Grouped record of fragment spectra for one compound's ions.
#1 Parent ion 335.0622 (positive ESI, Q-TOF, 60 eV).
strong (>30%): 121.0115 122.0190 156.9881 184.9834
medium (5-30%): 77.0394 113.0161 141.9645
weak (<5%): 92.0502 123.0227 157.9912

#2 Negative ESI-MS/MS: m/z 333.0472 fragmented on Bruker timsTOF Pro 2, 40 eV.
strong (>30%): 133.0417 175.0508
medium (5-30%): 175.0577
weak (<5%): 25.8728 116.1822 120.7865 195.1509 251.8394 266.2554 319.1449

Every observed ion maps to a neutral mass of 334.0549 from 335.0622 as [M+H]+; 334.0545 from 333.0472 as [M-H]-.
FORMULA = C16H15ClN2O2S
FRAGMENTS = from the [M-H]- precursor, 175.0508 C9H7N2O2-
SMILES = c1ccc(NC(C)=O)cc1NC(=O)c1cc(SC)ccc1Cl
